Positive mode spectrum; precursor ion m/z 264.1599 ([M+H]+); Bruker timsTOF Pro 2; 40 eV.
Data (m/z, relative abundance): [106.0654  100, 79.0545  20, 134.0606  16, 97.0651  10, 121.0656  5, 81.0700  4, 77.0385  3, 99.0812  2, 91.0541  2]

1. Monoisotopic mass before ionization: 263.1521
2. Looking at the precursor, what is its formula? C15H22NO3+
3. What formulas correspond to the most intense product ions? 134.0606 C8H8NO+, 121.0656 C8H9O+, 106.0654 C7H8N+, 97.0651 C6H9O+, 79.0545 C6H7+
4. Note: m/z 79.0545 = C6H7+
5. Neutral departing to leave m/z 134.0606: C7H14O2
6. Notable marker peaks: 91.0541 = benzyl/tropylium, 77.0385 = phenyl
7. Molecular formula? C15H21NO3
8. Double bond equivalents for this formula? 6
9. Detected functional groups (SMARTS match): amide; methoxy; benzene ring
10. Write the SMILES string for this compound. COC(C(=O)NC1(C)CCOCC1)c1ccccc1
